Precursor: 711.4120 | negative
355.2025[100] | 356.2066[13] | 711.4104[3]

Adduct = [2M-H]-
Formula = C21H28N2O3
Precursor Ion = C42H55N4O6-
Fragments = 355.2025 C21H27N2O3-
Instrument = Bruker timsTOF Pro 2
Collision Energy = 20 eV
Ccs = 259.0
